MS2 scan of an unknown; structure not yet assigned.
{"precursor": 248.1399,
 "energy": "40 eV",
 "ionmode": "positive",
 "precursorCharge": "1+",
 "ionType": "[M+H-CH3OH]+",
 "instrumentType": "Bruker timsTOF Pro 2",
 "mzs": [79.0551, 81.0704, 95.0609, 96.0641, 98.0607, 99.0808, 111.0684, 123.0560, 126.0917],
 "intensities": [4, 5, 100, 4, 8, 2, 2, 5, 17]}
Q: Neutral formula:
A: C14H21N3O3
Q: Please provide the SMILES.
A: COC(C(=O)NC1CCOC1C1CC1)c1cnn(C)c1
